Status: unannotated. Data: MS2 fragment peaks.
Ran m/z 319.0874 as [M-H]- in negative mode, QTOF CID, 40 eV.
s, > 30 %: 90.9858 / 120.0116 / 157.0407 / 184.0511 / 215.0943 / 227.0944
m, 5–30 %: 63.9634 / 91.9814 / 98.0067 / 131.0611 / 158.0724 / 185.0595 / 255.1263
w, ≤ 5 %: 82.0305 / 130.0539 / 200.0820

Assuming [M-H]-, subtracting the adduct gives 319.0874 + 1.0073 = 320.0947 Da for the neutral.
Note: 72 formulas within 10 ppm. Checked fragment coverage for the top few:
C12H10F2N8O +0.4 ppm, 79%
C14H16N4O3S +1.1 ppm, 100%
C7H22ClN6O2PS -1.4 ppm, 97%
C10H15F2N6O2P -4.8 ppm, 80%
Most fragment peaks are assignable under C14H16N4O3S, so it is kept (+1.1 ppm, RDBE 9).
Fragments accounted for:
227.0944 C12H11N4O-, loss of C2H4O2S
215.0943 C11H11N4O-, loss of C3H4O2S
184.0511 C10H6N3O-, loss of C4H9NO2S
120.0116 C3H6NO2S-, loss of C11H9N3O
91.9814 CH2NO2S-, loss of C13H13N3O
90.9858 C2H3O2S-, loss of C12H12N4O
63.9634 O2S-, loss of C14H15N4O
Fragment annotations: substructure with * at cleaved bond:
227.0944 *CN(*)CC(=O)Nc1cnn(-c2ccccc2)c1
215.0943 *N(*)CC(=O)Nc1cnn(-c2ccccc2)c1
184.0511 *C(=O)Nc1cnn(-c2ccccc2)c1
120.0116 *N1CCCS1(=O)=O
Verdict: O=C(CN1CCCS1(=O)=O)Nc1cnn(-c2ccccc2)c1 (formula C14H16N4O3S).
